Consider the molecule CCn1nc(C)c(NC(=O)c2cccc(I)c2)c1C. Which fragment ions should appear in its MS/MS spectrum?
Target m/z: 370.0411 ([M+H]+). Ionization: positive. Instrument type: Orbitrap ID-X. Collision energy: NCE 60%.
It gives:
m/z 230.9291: 100 <C7H4IO+>; 95.0596: 40 <C5H7N2+>; 105.0326: 34 <C7H5O+>; 123.0907: 33 <C7H11N2+>; 220.9443: 30; 94.0405: 14; 104.0249: 9; 113.0700: 8; 42.0335: 6; 76.0300: 6 <C6H4+>; 70.0644: 5; 110.0703: 5 <C5H8N3+>; 202.9345: 5 <C6H4I+>; 215.1034: 4 <C12H13N3O+>; 197.0933: 4 <C12H11N3+>; 138.1014: 3 <C7H12N3+>.
